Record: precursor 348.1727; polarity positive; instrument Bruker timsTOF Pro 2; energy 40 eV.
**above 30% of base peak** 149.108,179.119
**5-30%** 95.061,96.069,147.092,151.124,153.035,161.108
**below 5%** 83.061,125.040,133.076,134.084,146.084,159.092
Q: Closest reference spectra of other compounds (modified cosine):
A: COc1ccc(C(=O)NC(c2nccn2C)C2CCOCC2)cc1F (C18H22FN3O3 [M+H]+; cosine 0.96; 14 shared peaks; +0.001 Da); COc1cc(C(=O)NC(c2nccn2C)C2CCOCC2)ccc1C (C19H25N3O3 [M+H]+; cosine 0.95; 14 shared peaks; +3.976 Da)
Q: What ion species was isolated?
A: [M+H]+
Q: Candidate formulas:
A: C18H22FN3O3 (+2.6 ppm), C14H26F4NO2P (+4.9 ppm), C13H28F2NO5P (-5.5 ppm), C26H21N (-5.7 ppm), C13H22F5N3O2 (+6.4 ppm); 52 CHNOPSFCl formulas within 10 ppm
Q: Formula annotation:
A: C18H22FN3O3
Q: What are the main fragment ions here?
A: 153.035 C8H6FO2+, 151.124 C9H15N2+, 149.108 C9H13N2+, 147.092 C9H11N2+, 134.084 C8H10N2+, 133.076 C8H9N2+, 96.069 C5H8N2+, 95.061 C5H7N2+
Q: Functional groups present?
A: amide, methoxy, benzene ring, imidazole, aryl fluoride
Q: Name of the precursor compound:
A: 4-fluoro-3-methoxy-N-[(1-methyl-1H-imidazol-2-yl)(oxan-4-yl)methyl]benzamide
Q: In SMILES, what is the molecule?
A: COc1cc(C(=O)NC(c2nccn2C)C2CCOCC2)ccc1F
